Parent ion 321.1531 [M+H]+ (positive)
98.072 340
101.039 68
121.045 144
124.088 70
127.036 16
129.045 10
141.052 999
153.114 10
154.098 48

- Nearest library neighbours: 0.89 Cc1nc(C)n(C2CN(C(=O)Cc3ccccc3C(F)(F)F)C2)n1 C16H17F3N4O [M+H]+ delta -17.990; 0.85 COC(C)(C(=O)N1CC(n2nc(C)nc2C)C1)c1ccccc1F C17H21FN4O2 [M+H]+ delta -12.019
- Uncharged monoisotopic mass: 320.1449
- Write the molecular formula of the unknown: C16H18F2N4O
- Assign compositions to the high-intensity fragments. 141.052 C8H7F2+, 121.045 C8H6F+, 101.039 C8H5+, 98.072 C4H8N3+
- Proposed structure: Cc1nc(C)n(C2CN(C(=O)C(C)c3c(F)cccc3F)C2)n1
- Instrument: Bruker timsTOF Pro 2
- Collision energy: 40 eV
- CCS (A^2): 177.8
